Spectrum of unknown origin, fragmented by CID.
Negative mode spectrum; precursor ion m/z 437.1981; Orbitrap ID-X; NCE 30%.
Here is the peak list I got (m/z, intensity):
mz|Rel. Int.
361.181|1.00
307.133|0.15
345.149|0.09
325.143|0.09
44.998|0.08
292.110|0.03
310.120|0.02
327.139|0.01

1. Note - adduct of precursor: [M+HCOO]-
2. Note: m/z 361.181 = C21H26FO4-
3. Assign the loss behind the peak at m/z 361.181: C2H4O3
4. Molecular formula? C22H29FO5
5. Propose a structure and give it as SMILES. CC1CC2C3CCC4=CC(=O)C=CC4(C)C3(F)C(O)CC2(C)C1(O)C(=O)CO
